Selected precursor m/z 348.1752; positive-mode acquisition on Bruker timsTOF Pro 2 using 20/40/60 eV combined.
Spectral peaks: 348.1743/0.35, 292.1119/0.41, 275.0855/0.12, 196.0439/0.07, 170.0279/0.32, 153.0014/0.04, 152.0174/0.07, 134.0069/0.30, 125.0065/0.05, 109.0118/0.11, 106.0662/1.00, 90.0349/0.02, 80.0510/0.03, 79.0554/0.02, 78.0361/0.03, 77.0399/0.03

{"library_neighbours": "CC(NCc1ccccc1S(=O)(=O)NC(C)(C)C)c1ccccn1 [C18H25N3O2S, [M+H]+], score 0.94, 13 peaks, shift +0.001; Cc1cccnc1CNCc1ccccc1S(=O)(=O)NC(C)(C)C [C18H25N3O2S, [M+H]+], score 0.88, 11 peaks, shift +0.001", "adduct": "[M+H]+", "formula": "C18H25N3O2S", "fragments": "292.1119 C14H18N3O2S+, 275.0855 C14H15N2O2S+, 170.0279 C7H8NO2S+, 109.0118 C6H5S+, 106.0662 C7H8N+", "name": "N-tert-butyl-2-({[1-(pyridin-4-yl)ethyl]amino}methyl)benzene-1-sulfonamide", "smiles": "CC(NCc1ccccc1S(=O)(=O)NC(C)(C)C)c1ccncc1"}
